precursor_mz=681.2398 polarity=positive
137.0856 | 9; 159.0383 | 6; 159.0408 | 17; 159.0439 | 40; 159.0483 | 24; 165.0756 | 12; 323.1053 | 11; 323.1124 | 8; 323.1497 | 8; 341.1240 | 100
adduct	[2M+H]+
neutral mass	340.1172
formula	C17H16N4O4
fragments	341.1240 C17H17N4O4+; 159.0439 C10H7O2+
smiles	c1cccc2oc(C(=O)N3Cc4nnc(C)n4CC3C(=O)O)c(C)c12
name	3-methyl-7-(3-methyl-1-benzofuran-2-carbonyl)-5H,6H,7H,8H-[1,2,4]triazolo[4,3-a]pyrazine-6-carboxylic acid
instrument	Bruker timsTOF Pro 2
collision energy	40 eV
ccs	256.3
